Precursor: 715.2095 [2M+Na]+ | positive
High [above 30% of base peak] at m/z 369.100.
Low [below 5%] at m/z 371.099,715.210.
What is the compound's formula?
C16H18N4O3S
Precursor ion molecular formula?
C32H36N8NaO6S2+
Instrument:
Bruker timsTOF Pro 2
CE:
20 eV
Collision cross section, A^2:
257.5
